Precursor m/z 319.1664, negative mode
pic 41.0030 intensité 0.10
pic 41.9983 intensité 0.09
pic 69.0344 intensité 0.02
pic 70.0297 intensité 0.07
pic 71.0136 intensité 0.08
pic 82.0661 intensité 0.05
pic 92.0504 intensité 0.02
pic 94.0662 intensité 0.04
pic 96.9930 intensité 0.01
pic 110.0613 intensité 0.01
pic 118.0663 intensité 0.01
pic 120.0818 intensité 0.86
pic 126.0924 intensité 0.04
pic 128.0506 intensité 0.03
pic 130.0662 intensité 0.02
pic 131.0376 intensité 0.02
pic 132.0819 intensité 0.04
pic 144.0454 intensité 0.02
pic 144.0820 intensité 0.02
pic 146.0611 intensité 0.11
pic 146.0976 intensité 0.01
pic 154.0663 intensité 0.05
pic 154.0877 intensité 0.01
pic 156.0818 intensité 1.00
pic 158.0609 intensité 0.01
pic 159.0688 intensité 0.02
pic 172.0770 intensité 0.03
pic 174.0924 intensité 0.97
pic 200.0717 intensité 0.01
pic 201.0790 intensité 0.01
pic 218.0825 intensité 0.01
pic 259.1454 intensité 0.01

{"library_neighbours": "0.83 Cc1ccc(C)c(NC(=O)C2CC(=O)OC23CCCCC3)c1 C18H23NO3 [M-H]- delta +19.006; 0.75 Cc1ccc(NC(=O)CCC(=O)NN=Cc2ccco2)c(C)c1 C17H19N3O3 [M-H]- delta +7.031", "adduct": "[M-H]-", "candidate_formulas": "C17H24N2O4 (+0.2 ppm), C15H26F2N2OS (+0.9 ppm), C17H30ClFS (-1.3 ppm), C10H24N8O2S (-1.9 ppm), C20H23F3 (-4.7 ppm); 13 CHNOPSFCl formulas within 5 ppm", "formula": "C17H24N2O4", "groups": "carboxylic acid; amide; secondary amine; benzene ring", "smiles": "CCc1ccccc1NC(=O)CC(NCC1CCCO1)C(=O)O", "instrument": "Orbitrap ID-X", "collision_energy": "NCE 60%"}
